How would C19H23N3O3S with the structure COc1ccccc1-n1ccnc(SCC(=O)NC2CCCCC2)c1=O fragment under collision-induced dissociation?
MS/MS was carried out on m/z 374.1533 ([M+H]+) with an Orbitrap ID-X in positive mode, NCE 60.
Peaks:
275.0487 46
247.0534 999
219.0587 92
204.0350 40
188.0401 60
187.0501 34
175.0864 50
172.0629 43
146.0597 934
111.0437 119
93.0331 68
65.0383 70
